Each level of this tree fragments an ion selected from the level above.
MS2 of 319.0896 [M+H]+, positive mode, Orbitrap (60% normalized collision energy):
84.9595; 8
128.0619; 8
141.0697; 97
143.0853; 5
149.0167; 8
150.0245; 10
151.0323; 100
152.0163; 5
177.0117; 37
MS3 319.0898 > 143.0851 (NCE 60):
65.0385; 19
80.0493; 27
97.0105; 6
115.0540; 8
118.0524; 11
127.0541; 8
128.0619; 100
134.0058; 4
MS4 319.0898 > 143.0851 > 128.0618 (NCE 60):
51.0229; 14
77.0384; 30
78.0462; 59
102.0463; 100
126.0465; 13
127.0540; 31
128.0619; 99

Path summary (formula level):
C19H15N2OS+ -(C8H4N2OS)-> C11H11+ -(CH3)-> C10H8+
{"formula": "C19H14N2OS", "smiles": "O=C(Cc1cccc2ccccc12)Nc1ccc2scnc2c1"}
